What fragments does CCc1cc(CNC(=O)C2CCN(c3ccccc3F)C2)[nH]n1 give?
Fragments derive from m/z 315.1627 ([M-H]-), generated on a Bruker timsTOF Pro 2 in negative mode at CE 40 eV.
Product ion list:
Mass	INTENSITY [%]	assignment
207.094	53	C11H12FN2O-
187.087	100	C11H11N2O-
169.077	14	C11H9N2-
164.087	15	C10H11FN-
136.056	6	C8H7FN-
133.040	11	C7H5N2O-
132.031	8	C7H4N2O-
117.046	4
110.042	74	C6H5FN-
96.045	5	C5H6NO-
95.061	9	C5H7N2-
84.046	52	C4H6NO-
CCS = 193.1
